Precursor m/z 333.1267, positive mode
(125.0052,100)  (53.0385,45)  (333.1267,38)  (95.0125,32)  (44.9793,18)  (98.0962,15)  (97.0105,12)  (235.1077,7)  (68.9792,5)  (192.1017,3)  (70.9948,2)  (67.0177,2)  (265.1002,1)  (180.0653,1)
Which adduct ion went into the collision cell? [M+H]+
Neutral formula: C17H20N2O3S
Can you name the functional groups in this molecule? amide; piperidine; furan; thiophene
Report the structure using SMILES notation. Cc1csc(C(=O)NCC2CCN(C(=O)c3ccoc3)CC2)c1
Instrument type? Orbitrap ID-X, MSn scans merged into one pseudo-MS2
Collision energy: stepped or merged NCE 20/30/40/60
